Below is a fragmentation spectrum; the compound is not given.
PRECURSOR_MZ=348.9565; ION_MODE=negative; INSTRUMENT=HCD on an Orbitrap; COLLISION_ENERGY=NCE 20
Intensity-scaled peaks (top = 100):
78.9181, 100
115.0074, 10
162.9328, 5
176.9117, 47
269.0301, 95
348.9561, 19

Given [M-H]-, one obtains M = 348.9565 + 1.0073 = 349.9638 Da.
Allowing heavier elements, C10H9BrF2N4OS fits at -3.1 ppm (RDBE 7).
Can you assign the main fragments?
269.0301 C10H7F2N4OS-, loss of hydrogen bromide (BrH)
176.9117 C3H2BrN2S-, loss of C7H6F2N2O
78.9181 Br-, loss of C10H8F2N4OS; bromide
Here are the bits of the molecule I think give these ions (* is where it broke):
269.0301 *c1cnc(NC(=O)Cn2nc(C(F)F)cc2C)s1
176.9117 *Nc1ncc(Br)s1
Final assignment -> N-(5-bromo-1,3-thiazol-2-yl)-2-[3-(difluoromethyl)-5-methyl-1H-pyrazol-1-yl]acetamide, C10H9BrF2N4OS, Cc1cc(C(F)F)nn1CC(=O)Nc1ncc(Br)s1
